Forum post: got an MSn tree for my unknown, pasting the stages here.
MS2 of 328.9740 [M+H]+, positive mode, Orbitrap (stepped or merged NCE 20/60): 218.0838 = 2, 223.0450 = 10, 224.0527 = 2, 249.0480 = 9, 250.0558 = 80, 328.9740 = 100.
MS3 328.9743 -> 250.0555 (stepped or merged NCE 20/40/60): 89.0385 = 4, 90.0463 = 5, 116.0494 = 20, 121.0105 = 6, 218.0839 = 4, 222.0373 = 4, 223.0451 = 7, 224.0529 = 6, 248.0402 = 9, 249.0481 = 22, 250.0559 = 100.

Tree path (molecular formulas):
C15H10BrN2S+ -(Br)-> C15H10N2S+
1. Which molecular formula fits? C15H9BrN2S
2. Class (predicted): Organoheterocyclic compounds > Azoles
3. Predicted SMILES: Brc1ccc(-c2cn3c(n2)sc2ccccc23)cc1
